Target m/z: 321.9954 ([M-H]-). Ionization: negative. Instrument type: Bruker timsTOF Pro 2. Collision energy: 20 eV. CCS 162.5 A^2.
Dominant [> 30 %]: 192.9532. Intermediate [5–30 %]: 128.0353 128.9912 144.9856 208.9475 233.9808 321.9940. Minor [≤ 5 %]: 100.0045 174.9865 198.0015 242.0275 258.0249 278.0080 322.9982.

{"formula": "C11H11ClFNO5S", "smiles": "O=C(O)C1COCCN1S(=O)(=O)c1ccc(F)cc1Cl"}
